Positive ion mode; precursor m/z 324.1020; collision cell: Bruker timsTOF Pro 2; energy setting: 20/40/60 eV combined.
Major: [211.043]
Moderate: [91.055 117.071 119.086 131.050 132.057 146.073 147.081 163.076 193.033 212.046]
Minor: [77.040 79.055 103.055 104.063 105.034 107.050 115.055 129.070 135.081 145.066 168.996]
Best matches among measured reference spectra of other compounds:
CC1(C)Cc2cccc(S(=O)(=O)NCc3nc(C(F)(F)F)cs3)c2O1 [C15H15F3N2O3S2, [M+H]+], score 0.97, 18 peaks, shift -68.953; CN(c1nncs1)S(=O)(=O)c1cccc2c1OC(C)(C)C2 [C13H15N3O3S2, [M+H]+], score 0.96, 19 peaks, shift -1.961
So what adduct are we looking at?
[M+H]+
Give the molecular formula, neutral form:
C14H17N3O4S
Assigned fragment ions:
211.043 C10H11O3S+, 119.086 C9H11+, 91.055 C7H7+
Name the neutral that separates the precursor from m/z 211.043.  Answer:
C4H7N3O
Detected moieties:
sulfonamide, benzene ring
Which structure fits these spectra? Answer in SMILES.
CCc1nc(NS(=O)(=O)c2cccc3c2OC(C)(C)C3)no1
